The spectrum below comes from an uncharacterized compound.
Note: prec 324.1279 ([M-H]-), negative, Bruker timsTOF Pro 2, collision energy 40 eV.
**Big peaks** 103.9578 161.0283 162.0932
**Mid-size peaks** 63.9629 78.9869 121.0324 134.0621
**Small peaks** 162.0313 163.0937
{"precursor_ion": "C16H22NO4S-", "formula": "C16H23NO4S", "rdbe": "6", "smiles": "CC(C)CS(=O)(=O)CC(=O)N1CCC(C)c2cccc(O)c21"}
